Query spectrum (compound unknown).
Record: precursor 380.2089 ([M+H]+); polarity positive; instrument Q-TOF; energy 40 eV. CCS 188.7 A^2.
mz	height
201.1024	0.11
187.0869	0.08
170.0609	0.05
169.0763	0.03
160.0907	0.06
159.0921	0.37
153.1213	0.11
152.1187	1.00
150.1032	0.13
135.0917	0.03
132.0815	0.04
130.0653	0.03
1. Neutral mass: 379.2008
2. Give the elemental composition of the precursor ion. C21H26N5O2+
3. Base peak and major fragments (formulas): 201.1024 C12H13N2O+; 187.0869 C11H11N2O+; 170.0609 C11H8NO+; 159.0921 C10H11N2+; 152.1187 C8H14N3+; 150.1032 C8H12N3+; 135.0917 C8H11N2+; 132.0815 C9H10N+
4. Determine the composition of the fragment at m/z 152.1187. C8H14N3+
5. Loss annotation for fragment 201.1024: C9H13N3O
6. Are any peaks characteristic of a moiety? 159.0921 = tryptophan immonium; 130.0653 = indolylmethyl (quinolinium)
7. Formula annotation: C21H25N5O2
8. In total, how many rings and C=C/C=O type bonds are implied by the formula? 12
9. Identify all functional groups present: amide; benzene ring; indole; piperidine; pyrazole
10. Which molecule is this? N-[3-(1H-indol-3-yl)-1-oxo-1-[4-(1H-pyrazol-5-yl)piperidin-1-yl]propan-2-yl]acetamide
11. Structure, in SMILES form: CC(=O)NC(Cc1c[nH]c2ccccc12)C(=O)N1CCC(c2ccn[nH]2)CC1
